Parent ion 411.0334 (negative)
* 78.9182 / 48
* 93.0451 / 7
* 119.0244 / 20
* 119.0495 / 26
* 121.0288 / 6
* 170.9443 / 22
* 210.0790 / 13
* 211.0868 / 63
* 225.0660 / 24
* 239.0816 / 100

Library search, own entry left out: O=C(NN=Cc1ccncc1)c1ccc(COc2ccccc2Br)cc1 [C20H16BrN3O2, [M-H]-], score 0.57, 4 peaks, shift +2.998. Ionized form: [M-H]-. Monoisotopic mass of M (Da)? 412.0423. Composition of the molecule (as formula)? C20H17BrN2O3. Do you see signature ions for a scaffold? 78.9182 = bromide. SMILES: COc1ccc(C(=O)Nc2cccnc2)cc1COc1ccccc1Br. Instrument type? Orbitrap ID-X. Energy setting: NCE 60.
